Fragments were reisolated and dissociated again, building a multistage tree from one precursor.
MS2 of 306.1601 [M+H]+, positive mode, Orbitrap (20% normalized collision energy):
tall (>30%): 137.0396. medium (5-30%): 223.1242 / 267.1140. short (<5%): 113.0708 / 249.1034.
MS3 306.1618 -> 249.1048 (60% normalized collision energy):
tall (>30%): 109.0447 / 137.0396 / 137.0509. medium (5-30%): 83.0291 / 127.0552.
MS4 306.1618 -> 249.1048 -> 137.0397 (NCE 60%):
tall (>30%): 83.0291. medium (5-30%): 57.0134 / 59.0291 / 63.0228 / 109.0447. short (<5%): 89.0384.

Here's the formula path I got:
C16H21FN3O2+ -(C3H7N)-> C13H14FN2O2+ -(C5H8N2O)-> C8H6FO+
{"formula": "C16H20FN3O2", "smiles": "Cc1ccc(C(=O)N2CCN(C(=O)NC3CC3)CC2)cc1F"}
